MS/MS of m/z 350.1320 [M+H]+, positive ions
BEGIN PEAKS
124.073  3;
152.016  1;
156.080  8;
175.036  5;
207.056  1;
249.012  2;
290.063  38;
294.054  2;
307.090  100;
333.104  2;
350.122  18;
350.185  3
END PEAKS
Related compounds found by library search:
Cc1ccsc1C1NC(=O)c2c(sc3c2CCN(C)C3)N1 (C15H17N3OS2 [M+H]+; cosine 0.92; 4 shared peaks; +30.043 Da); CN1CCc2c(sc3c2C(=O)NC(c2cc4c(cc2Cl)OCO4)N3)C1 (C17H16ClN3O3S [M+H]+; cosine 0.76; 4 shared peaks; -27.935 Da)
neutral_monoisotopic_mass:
349.1249
Formula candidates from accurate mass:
C20H19N3OS (-0.5 ppm), C10H24ClN3O8 (-1.3 ppm), C8H19F3N7O3P (+2.3 ppm), C11H19F4N3O5 (-3.9 ppm), C13H21F5NO2P (+4.9 ppm); 36 CHNOPSFCl formulas within 5 ppm
MolecularFormula:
C20H19N3OS
Fragment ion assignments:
307.090 C18H15N2OS+; 290.063 C18H12NOS+; 156.080 C11H10N+
Calculate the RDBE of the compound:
13
SMILES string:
c1cc2ccccc2cc1C1NC(=O)c2c(sc3c2CCN(C)C3)N1
Which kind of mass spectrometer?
Orbitrap ID-X
Collision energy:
NCE 20
